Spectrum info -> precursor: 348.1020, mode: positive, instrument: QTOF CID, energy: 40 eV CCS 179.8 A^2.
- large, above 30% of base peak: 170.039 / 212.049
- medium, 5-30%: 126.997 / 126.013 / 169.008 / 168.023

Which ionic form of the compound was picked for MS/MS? [M+H]+. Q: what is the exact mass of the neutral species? 347.0940. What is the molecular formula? C16H17N3O4S. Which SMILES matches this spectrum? COc1ccc2c(c1)OCCN(C(=O)c1csc(NC(C)=O)n1)C2.
